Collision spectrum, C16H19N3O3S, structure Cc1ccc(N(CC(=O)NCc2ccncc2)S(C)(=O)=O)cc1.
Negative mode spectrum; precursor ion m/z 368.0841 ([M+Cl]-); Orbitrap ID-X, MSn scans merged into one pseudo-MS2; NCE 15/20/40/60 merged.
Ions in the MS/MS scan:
LARGE (30-100%): 63.962 [O2S-]	78.986 [CH3O2S-]	254.130 [C15H16N3O-]	332.107 [C16H18N3O3S-]	368.083
MEDIUM (5-30%): 78.035 [C5H4N-]	92.051 [C6H6N-]	93.997 [CH4NO2S-]	106.066 [C7H8N-]
